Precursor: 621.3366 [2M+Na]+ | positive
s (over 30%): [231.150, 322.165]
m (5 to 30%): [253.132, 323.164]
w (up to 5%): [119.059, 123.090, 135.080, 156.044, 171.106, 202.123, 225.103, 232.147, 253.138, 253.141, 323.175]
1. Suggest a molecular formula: C16H21N5O
2. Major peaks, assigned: 322.165 C16H21N5NaO+, 253.132 C14H18N2NaO+, 231.150 C14H19N2O+
3. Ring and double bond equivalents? 9
4. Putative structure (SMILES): NC(=O)c1cccc(CN2CCCCC2Cn2ccnn2)c1
5. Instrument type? Bruker timsTOF Pro 2
6. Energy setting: 60 eV
7. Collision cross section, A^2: 244.7
